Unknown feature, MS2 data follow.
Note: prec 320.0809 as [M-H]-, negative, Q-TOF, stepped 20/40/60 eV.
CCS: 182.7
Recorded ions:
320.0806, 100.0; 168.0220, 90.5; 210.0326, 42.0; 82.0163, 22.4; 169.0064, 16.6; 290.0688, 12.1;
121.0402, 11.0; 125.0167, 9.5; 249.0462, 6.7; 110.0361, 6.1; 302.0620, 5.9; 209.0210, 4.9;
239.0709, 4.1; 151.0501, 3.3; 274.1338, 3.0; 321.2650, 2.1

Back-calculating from [M-H]-, 320.0809 + 1.0073 yields a neutral mass of 321.0882 Da.
Exam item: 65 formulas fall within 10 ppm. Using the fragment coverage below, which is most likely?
C15H16ClN3O3 +0.5 ppm, 93%
C10H13F2N5O5 -0.9 ppm, 95%
C8H16ClN9OS -1.6 ppm, 95%
C11H17FN3O5P -2.5 ppm, 95%
C13H15N5O3S -4.3 ppm, 95%
Fragments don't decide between C15H16ClN3O3 and C10H13F2N5O5 here. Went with C15H16ClN3O3 (+0.5 ppm, RDBE 9).
Going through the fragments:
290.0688 C14H13ClN3O2-, loss of formaldehyde (CH2O)
210.0326 C10H9ClNO2-, loss of C5H6N2O
168.0220 C8H7ClNO-, loss of C7H8N2O2
125.0167 C7H6Cl-, loss of C8H9N3O3
121.0402 C6H5N2O-, loss of C9H10ClNO2
Fragment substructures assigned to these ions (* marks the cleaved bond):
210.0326 *OCC(*)NC(=O)c1ccc(Cl)cc1C
168.0220 *NC(=O)c1ccc(Cl)cc1C
125.0167 *c1ccc(Cl)cc1C
In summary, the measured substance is Cc1cc(Cl)ccc1C(=O)NC1COCC1Oc1cn[nH]c1, of composition C15H16ClN3O3.
